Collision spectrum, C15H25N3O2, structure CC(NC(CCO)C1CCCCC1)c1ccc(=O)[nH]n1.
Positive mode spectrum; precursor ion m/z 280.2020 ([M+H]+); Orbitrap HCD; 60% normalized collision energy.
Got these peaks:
intense (over 30%): m/z 67.054 81.070 123.055
moderate (5 to 30%): m/z 44.049 55.054 79.054 80.013 95.085 96.044
faint (up to 5%): m/z 68.049 97.039 123.116
